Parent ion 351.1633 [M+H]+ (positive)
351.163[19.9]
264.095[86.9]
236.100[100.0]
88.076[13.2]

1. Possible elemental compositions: C17H20F2N4O2 (+1.7 ppm), C20H27FS2 (+6.3 ppm), C13H16F2N10 (+9.4 ppm); 62 CHNOPSFCl formulas within 10 ppm
2. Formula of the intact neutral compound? C17H20F2N4O2
3. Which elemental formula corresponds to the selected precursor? C17H21F2N4O2+
4. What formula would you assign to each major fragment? 264.095 C13H12F2N3O+; 236.100 C12H12F2N3+; 88.076 C4H10NO+
5. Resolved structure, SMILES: CC(C)C(Nc1cnc2cc(F)c(F)cc2n1)C(=O)N1CCOCC1
6. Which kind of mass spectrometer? Bruker timsTOF Pro 2
7. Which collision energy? 20 eV
8. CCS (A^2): 181.3
